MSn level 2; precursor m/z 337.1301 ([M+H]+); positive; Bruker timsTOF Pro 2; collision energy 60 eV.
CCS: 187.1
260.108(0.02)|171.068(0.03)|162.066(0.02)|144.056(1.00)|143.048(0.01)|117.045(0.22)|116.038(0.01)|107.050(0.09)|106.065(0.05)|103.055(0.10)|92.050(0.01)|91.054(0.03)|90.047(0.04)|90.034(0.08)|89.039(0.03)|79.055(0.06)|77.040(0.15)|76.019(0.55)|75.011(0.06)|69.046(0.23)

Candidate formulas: C18H16N4O3 (+1.7 ppm), C9H23Cl2FN6O2 (-4.6 ppm), C11H24F3N2O2PS (-5.9 ppm), C12H24ClF3N2OS (-6.5 ppm), C13H22F2N4S2 (-7.7 ppm); 68 CHNOPSFCl formulas within 10 ppm. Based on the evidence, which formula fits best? C18H16N4O3. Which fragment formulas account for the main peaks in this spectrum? 144.056 C8H6N3+; 103.055 C8H7+; 77.040 C6H5+; 76.019 C5H2N+; 69.046 C3H5N2+. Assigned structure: O=C(O)CCc1ccc(NC(=O)c2cc(-n3cccn3)ccn2)cc1.
